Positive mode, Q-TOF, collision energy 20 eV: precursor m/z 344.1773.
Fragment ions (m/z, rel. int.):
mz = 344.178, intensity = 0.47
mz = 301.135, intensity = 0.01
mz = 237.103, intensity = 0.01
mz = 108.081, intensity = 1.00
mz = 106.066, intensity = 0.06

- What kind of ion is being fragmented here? [M+H]+
- Provide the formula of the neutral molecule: C19H22FN3O2
- Functional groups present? amide, tertiary amine, benzene ring, pyridine, piperazine, aryl fluoride
- Proposed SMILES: c1(C)cncc(CN2CCN(C(=O)COc3ccc(F)cc3)CC2)c1
